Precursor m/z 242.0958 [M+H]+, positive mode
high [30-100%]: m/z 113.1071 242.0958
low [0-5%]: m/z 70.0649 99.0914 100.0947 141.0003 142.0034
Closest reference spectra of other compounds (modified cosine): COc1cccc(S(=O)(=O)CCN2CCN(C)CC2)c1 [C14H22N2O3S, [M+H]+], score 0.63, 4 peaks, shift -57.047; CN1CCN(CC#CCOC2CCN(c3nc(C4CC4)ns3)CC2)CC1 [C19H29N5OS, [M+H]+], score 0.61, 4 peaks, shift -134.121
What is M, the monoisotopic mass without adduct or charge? 241.0885
Which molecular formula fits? C10H15N3O2S
Resolved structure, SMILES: CN1CCN(Cc2nc(C(=O)O)cs2)CC1
Instrument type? Orbitrap ID-X
CE: NCE 20
